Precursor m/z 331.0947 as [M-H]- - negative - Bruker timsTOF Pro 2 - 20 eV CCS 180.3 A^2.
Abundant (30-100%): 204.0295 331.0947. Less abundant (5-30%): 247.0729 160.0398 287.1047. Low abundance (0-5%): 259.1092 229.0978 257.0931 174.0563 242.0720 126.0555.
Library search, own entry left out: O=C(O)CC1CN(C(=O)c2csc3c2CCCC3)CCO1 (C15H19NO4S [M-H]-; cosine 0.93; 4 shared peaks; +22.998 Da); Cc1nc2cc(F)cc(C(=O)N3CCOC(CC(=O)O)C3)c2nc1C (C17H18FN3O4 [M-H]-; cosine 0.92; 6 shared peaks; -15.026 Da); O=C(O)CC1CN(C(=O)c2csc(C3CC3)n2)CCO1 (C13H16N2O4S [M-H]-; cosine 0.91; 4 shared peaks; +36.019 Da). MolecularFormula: C16H16N2O6. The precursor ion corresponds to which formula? C16H15N2O6-. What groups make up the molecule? carboxylic acid, amide, imide, benzene ring, morpholine. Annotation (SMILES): CN1C(=O)c2ccc(C(=O)N3CCOC(CC(=O)O)C3)cc2C1=O.
